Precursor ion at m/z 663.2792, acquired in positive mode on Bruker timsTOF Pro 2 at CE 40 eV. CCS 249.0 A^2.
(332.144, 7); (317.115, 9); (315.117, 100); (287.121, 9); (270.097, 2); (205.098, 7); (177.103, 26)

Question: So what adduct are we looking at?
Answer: [2M+H]+
Question: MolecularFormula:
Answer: C17H21N3O2S
Question: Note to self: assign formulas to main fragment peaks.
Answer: 205.098 C11H13N2O2+, 177.103 C10H13N2O+
Question: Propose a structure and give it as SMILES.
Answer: Cc1ccc(NC(C)C(=O)NCCc2cccs2)cc1C(N)=O
Question: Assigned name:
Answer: 2-methyl-5-[(1-{[2-(thiophen-2-yl)ethyl]carbamoyl}ethyl)amino]benzamide
